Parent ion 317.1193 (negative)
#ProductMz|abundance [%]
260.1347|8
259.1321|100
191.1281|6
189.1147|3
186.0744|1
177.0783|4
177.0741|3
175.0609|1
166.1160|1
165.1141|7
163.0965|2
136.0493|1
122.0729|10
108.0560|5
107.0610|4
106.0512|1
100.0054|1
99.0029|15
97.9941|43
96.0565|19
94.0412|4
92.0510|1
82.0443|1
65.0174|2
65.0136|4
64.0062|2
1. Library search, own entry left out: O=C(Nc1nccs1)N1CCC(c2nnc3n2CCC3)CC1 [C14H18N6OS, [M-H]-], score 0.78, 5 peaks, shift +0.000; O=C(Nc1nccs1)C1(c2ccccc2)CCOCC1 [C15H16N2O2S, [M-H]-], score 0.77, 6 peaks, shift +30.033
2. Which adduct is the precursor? [M-H]-
3. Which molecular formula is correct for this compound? C14H18N6OS
4. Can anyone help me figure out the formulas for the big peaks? 191.1281 C10H15N4-, 165.1141 C8H13N4-, 122.0729 C6H8N3-, 108.0560 C5H6N3-, 99.0029 C3H3N2S-, 97.9941 C3H2N2S-, 96.0565 C4H6N3-, 94.0412 C4H4N3-
5. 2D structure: n12c(nnc1C1CCCN(C(=O)Nc3nccs3)C1)CCC2
6. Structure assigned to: 3-{5H,6H,7H-pyrrolo[2,1-c][1,2,4]triazol-3-yl}-N-(1,3-thiazol-2-yl)piperidine-1-carboxamide
7. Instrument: Bruker timsTOF Pro 2
8. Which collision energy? 60 eV
9. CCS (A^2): 173.4
